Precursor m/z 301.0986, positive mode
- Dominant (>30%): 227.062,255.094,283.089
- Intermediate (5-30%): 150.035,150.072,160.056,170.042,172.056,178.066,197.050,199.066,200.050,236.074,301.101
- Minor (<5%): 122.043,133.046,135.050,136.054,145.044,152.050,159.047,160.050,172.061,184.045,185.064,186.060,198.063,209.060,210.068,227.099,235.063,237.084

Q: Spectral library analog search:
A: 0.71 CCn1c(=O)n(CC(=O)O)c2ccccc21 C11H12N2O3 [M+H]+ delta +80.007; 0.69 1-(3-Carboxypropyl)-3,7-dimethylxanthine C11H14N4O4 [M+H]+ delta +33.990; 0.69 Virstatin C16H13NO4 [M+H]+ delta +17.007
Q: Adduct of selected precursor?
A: [M+H]+
Q: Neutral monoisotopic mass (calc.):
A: 300.0910
Q: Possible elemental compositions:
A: C8H15ClF2N6O2 (+0.1 ppm), C16H13FN2O3 (+1.0 ppm), C10H19Cl2FN4O (-2.2 ppm), C11H19F3N2S2 (-9.5 ppm); 51 CHNOPSFCl formulas within 10 ppm
Q: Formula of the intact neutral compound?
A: C16H13FN2O3
Q: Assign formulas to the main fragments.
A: 283.089 C16H12FN2O2+, 255.094 C15H12FN2O+, 227.062 C13H8FN2O+, 199.066 C12H8FN2+, 150.035 C8H5FNO+
Q: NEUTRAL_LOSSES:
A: H2O (water) to 283.089, CH2O2 (formic acid (or H2O + CO)) to 255.094
Q: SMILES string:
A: O=C(O)c1ccc(C(=O)N2CCCc3cc(F)ccc32)cn1
Q: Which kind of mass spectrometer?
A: Bruker timsTOF Pro 2
Q: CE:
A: 20/40/60 eV combined
Q: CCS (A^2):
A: 168.7
